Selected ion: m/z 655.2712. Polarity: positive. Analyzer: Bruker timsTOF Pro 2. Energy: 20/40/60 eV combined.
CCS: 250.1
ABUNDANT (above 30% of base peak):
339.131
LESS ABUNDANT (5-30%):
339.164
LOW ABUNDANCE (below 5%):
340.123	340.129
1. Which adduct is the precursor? [2M+Na]+
2. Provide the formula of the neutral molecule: C15H19F3N2O2
